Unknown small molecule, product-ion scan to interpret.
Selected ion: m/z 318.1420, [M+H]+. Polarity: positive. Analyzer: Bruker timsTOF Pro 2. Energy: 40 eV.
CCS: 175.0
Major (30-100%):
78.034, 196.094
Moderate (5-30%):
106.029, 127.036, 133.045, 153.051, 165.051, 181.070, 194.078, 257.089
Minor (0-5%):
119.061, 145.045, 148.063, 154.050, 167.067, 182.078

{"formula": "C17H17F2N3O", "smiles": "CN1CCC(NC(=O)c2ccccn2)C1c1ccc(F)c(F)c1"}
